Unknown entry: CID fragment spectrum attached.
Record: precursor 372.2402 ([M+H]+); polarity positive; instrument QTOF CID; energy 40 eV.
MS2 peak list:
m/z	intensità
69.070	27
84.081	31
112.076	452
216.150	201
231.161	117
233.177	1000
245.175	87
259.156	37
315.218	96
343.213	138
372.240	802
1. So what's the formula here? C20H29N5O2
2. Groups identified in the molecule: amide; lactam; piperidine; pyrrolidine; pyrimidine
3. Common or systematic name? 5-methyl-5-{4-[4-(pyrrolidin-1-yl)pyrimidin-2-yl]piperidine-1-carbonyl}piperidin-2-one
4. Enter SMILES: CC1(C(=O)N2CCC(c3nccc(N4CCCC4)n3)CC2)CCC(=O)NC1
